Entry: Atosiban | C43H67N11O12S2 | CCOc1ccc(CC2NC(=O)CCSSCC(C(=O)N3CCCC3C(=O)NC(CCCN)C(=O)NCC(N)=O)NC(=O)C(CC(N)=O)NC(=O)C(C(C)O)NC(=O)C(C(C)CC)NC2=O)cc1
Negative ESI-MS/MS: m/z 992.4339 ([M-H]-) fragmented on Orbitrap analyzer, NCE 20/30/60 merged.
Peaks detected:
mass = { 73.040,96.009,187.120,266.160,284.172,353.194,385.165,431.229 };
height = { 222,154,202,243,233,315,181,999 };
ann = ["C2H5N2O-","","C7H15N4O2-","","","","",""]
